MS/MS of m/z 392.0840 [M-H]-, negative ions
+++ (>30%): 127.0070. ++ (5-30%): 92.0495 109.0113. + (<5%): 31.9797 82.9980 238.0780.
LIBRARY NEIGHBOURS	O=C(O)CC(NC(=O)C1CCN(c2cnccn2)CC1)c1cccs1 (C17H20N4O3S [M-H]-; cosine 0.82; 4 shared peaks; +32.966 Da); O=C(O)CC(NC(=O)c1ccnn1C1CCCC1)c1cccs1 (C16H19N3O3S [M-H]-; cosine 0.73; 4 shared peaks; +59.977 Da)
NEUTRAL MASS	393.0914
FORMULA	C18H20ClN3O3S
SMILES	O=C(O)CC(NC(=O)C1CCN(c2ccc(Cl)cn2)CC1)c1cccs1
INSTRUMENT	Bruker timsTOF Pro 2
COLLISION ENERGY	60 eV
CCS	199.8
